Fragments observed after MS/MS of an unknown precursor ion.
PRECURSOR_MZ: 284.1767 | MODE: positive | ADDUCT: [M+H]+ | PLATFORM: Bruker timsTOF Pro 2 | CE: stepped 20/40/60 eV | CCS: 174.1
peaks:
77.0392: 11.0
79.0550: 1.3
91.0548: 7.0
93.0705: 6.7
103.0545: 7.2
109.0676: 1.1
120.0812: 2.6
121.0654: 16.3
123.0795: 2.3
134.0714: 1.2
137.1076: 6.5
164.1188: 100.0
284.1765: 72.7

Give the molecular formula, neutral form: C17H21N3O. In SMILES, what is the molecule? CC(Nc1ncnc2c1CCCCC2)c1cccc(O)c1.
